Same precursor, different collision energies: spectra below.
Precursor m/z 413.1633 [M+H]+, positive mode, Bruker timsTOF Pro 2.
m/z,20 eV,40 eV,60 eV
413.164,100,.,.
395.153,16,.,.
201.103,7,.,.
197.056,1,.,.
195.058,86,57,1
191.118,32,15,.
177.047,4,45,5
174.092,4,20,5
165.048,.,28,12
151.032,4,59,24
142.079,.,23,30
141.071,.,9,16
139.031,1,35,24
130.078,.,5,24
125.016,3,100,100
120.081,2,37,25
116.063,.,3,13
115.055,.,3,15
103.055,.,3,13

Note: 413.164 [C23H26ClN2O3+] is the top peak at low CE, replaced by 125.016 [C7H6Cl+] once the energy is high.
FORMULA: C23H25ClN2O3
SMILES: Cc1ccc(N2CCC(NC(=O)C3(c4ccccc4Cl)CCOCC3)C2=O)cc1
NAME: 4-(2-chlorophenyl)-N-[1-(4-methylphenyl)-2-oxopyrrolidin-3-yl]oxane-4-carboxamide
